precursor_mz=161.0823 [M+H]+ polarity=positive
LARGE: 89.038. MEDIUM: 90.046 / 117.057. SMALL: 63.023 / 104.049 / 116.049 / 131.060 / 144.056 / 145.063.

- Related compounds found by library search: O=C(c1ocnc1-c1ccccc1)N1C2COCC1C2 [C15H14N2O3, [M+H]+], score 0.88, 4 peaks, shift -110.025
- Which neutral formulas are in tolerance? C8H8N4 (+0.8 ppm)
- Molecular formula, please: C8H8N4
- Structure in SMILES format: n1cc2ccccc2c(NN)n1
- Name: hydralazine
- Where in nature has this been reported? Achillea pseudopectinata, Achillea odorata
- Which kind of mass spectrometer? Orbitrap ID-X
- Energy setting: NCE 60
